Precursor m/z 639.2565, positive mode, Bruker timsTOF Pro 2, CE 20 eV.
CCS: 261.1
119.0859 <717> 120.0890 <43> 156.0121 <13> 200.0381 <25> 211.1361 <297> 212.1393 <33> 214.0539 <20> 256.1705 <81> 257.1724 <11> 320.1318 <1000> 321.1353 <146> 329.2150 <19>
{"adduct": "[2M+H]+", "formula": "C17H21NO3S", "smiles": "c1c(C)cc(C)cc1CNc1ccc(S(=O)(=O)CCO)cc1"}
